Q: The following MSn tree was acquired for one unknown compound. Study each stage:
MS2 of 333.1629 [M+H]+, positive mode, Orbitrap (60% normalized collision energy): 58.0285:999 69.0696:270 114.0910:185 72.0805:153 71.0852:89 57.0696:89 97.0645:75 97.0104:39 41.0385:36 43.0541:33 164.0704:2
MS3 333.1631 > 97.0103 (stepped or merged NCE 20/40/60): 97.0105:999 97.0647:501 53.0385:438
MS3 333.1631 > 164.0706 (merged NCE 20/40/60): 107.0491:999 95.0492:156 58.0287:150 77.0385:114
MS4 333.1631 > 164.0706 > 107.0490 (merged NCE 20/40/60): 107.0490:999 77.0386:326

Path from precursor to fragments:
C18H25N2O2S+ -(C13H20N2O2)-> C5H5S+
C18H25N2O2S+ -(C9H15NS)-> C9H10NO2+ -(C2H3NO)-> C7H7O+
1. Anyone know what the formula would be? C18H24N2O2S
2. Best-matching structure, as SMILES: CC(C)(C)NC(=O)COc1ccc(CNCc2cccs2)cc1
